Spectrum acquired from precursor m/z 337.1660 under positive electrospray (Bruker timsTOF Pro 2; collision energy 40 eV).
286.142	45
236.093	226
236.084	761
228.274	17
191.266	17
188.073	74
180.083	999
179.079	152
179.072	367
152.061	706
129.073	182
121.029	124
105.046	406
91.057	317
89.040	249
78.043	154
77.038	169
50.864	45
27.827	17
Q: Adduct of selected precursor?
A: [M+H]+
Q: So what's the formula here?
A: C19H20N4O2
Q: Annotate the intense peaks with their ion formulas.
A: 236.084 C14H10N3O+; 89.040 C7H5+; 77.038 C6H5+
Q: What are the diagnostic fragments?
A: 77.038 = phenyl
Q: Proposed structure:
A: O=C(NC1CCOCC1)c1ccc(Cn2nnc3ccccc32)cc1
